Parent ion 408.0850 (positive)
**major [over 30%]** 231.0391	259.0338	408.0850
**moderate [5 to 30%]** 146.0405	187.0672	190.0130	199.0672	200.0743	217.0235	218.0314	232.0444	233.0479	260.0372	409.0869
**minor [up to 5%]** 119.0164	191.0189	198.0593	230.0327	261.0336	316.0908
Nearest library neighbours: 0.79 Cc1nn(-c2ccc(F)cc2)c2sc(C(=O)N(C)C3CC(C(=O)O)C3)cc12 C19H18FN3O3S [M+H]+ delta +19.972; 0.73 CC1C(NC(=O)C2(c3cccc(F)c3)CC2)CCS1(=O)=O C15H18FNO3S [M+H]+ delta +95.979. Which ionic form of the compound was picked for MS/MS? [M+H]+. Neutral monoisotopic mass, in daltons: 407.0774. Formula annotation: C18H18FN3O3S2. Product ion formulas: 259.0338 C13H8FN2OS+, 231.0391 C12H8FN2S+, 217.0235 C11H6FN2S+. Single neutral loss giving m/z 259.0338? C5H11NO2S. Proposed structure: Cc1nn(-c2ccc(F)cc2)c2sc(C(=O)N(C)C3CCS(=O)(=O)C3)cc12. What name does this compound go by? N-(1,1-dioxo-1lambda6-thiolan-3-yl)-1-(4-fluorophenyl)-N,3-dimethyl-1H-thieno[2,3-c]pyrazole-5-carboxamide. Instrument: Bruker timsTOF Pro 2. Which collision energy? stepped 20/40/60 eV. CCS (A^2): 199.2.
